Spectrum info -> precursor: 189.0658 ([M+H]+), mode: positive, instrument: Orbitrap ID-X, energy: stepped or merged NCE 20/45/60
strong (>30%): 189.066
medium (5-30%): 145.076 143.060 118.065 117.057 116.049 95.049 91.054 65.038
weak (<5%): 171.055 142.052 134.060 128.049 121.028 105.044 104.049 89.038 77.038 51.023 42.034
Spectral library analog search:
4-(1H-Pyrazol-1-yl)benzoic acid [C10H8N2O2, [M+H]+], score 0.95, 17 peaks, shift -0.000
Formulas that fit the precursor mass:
C10H8N2O2 (-0.3 ppm), C7H12ClF3 (+3.0 ppm), C5H9ClN6 (+4.3 ppm)
Molecular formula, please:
C10H8N2O2
Elemental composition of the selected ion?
C10H9N2O2+
Fragment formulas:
171.055 C10H7N2O+; 145.076 C9H9N2+; 143.060 C9H7N2+; 95.049 C6H7O+; 89.038 C7H5+
What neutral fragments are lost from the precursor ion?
H2O (water) to 171.055, CO2 (carbon dioxide) to 145.076, CH2O2 (formic acid (or H2O + CO)) to 143.060
Marker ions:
77.038 = phenyl
What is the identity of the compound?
3-(1H-pyrazol-1-yl)benzoic acid
Assigned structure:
O=C(O)c1cccc(-n2cccn2)c1
